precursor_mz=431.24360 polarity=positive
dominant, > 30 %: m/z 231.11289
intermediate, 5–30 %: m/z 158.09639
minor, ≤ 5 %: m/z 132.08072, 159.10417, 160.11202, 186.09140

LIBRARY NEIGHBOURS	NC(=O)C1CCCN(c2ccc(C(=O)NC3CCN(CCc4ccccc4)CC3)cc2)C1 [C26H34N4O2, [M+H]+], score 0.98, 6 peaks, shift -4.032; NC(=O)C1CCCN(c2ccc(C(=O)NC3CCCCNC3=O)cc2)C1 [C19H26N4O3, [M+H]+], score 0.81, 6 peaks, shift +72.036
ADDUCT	[M+H]+
CANDIDATE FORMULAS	C26H38OS2 (-0.2 ppm), C18H34N6O4S (+0.2 ppm), C18H40ClFN4S2 (-0.9 ppm), C26H30N4O2 (-1.3 ppm), C19H35F4N2O2P (-2.1 ppm); 52 CHNOPSFCl formulas within 5 ppm
FORMULA	C26H30N4O2
FRAGMENTS	231.11289 C13H15N2O2+, 186.09140 C12H12NO+, 159.10417 C11H13N+, 158.09639 C11H12N+, 132.08072 C9H10N+
SMILES	NC(=O)C1CCCN(c2ccc(C(=O)N3CCC(c4cc5ccccc5[nH]4)CC3)cc2)C1
INSTRUMENT	Orbitrap ID-X
COLLISION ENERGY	NCE 60%
